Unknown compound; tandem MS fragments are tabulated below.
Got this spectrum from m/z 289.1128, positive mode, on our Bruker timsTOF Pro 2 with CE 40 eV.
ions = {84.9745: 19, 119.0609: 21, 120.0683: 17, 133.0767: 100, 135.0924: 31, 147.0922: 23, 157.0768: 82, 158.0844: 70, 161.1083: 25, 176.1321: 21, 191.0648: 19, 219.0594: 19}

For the [M+H]+ case the neutral comes to 289.1128 - 1.0073 = 288.1055 Da.
Exam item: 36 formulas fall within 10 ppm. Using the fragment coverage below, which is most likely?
C14H16N4OS +3.6 ppm, 100%
C16H17ClN2O +9.0 ppm, 91%
C15H17N2O2P +9.6 ppm, 91%
In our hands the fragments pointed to C14H16N4OS: +3.6 ppm, RDBE 9.
Annotated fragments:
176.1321 C11H16N2+, loss of C3HN2OS
161.1083 C10H13N2+, loss of C4H4N2OS
158.0844 C10H10N2+, loss of C4H7N2OS
157.0768 C10H9N2+, loss of C4H8N2OS
147.0922 C9H11N2+, loss of C5H6N2OS
135.0924 C8H11N2+, loss of C6H6N2OS
133.0767 C8H9N2+, loss of C6H8N2OS
120.0683 C7H8N2+, loss of C7H9N2OS
119.0609 C7H7N2+, loss of C7H10N2OS
Assigned: 2,5-dimethyl-1-(1,2,3-thiadiazole-4-carbonyl)-2,3,4,5-tetrahydro-1H-1,5-benzodiazepine / C14H16N4OS / CC1CCN(C)c2ccccc2N1C(=O)c1csnn1
